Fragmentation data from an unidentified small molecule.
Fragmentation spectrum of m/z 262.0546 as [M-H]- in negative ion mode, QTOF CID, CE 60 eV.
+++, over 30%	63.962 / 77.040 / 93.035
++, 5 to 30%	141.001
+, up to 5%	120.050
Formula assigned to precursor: C13H12NO3S-. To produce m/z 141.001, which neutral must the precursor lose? C7H7NO. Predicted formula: C13H13NO3S. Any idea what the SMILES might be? c1ccc(S(=O)(=O)Nc2ccc(C)cc2O)cc1.
